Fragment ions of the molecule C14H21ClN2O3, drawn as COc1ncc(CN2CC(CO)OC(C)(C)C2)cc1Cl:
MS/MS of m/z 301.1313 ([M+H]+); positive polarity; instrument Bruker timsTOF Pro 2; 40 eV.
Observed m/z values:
strong (>30%): 156.022 87.001
medium (5-30%): 128.027 114.996
CCS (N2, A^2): 174.1
